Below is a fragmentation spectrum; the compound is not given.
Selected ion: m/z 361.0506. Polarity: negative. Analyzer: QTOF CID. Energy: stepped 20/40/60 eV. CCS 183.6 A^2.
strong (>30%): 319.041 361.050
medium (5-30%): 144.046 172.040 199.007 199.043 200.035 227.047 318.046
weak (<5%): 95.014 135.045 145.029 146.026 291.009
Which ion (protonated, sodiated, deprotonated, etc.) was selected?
[M-H]-
neutral_monoisotopic_mass:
362.0573
Neutral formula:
C16H14N2O6S
From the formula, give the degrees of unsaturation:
11
Which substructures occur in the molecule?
lactam; aniline nitrogen; sulfonamide; benzene ring
Structure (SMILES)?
O=C1COc2ccc(NS(=O)(=O)c3ccc4c(c3)OCCO4)cc2N1
Exam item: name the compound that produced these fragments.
N-(3-oxo-3,4-dihydro-2H-1,4-benzoxazin-6-yl)-2,3-dihydro-1,4-benzodioxine-6-sulfonamide
